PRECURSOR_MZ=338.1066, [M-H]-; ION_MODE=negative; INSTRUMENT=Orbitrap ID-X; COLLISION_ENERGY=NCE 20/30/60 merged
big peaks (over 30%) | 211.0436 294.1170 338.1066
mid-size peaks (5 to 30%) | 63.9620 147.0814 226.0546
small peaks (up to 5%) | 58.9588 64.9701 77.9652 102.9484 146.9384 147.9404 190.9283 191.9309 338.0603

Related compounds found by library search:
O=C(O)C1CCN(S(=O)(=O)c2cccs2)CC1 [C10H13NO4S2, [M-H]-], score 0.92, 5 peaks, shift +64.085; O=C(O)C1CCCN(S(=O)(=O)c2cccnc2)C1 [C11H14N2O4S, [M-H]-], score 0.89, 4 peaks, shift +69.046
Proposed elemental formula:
C16H21NO5S
Which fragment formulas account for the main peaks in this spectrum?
294.1170 C15H20NO3S-, 226.0546 C10H12NO3S-, 211.0436 C10H11O3S-, 147.0814 C10H11O-, 63.9620 O2S-
Identify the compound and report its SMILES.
CC1C(C(=O)O)CCN1S(=O)(=O)c1ccc2c(c1)CC(C)(C)O2
